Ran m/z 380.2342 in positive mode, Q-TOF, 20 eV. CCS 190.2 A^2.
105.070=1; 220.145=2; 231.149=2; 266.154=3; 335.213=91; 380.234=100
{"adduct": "[M+H]+", "formula": "C23H29N3O2", "smiles": "C1CC(C(N)=O)N(Cc2cccc(NC(=O)CC(C)c3ccccc3C)c2)C1", "name": "1-({3-[3-(2-methylphenyl)butanamido]phenyl}methyl)pyrrolidine-2-carboxamide"}
